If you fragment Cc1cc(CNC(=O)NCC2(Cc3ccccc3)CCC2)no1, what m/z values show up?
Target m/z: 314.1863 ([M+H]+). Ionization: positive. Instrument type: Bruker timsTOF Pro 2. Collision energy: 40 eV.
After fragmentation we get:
MZ, Relative intensity, Annotation
84.046, 13, C4H6NO+
91.055, 17, C7H7+
96.045, 32, C5H6NO+
113.072, 100, C5H9N2O+
117.072, 2, C9H9+
Ion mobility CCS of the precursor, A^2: 256.0
